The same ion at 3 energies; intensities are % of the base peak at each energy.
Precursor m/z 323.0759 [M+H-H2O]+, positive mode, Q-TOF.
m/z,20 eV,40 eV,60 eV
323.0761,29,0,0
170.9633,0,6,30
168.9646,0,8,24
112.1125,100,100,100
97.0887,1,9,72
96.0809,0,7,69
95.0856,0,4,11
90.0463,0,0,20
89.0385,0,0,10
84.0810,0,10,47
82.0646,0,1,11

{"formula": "C15H21BrN2O2", "smiles": "CC(C)(O)C1CCCN1C(=O)NCc1ccc(Br)cc1"}
